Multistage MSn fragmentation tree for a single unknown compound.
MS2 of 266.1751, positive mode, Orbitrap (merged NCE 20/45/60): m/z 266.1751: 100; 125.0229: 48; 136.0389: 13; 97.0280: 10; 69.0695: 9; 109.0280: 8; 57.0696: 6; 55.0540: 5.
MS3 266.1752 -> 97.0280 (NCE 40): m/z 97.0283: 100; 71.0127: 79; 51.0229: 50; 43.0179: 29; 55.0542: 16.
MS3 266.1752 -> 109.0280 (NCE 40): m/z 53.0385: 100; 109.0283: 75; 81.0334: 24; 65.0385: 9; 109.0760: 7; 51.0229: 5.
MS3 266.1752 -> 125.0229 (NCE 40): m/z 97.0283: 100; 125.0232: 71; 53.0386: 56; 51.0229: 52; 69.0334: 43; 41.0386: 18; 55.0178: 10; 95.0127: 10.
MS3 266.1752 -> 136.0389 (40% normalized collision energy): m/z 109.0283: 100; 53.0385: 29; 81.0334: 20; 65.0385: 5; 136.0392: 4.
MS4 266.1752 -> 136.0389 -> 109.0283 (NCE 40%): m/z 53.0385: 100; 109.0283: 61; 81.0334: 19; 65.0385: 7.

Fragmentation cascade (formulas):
C15H24NO3+ -(C10H19NO)-> C5H5O2+
C15H24NO3+ -(C9H19NO)-> C6H5O2+
C15H24NO3+ -(C9H19N)-> C6H5O3+
C15H24NO3+ -(C8H18O)-> C7H6NO2+ -(CHN)-> C6H5O2+
1. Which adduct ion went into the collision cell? [M+H]+
2. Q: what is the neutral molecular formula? C15H23NO3
3. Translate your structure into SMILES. CC(C)(C)CC1CCCN1Cc1ccoc1C(=O)O
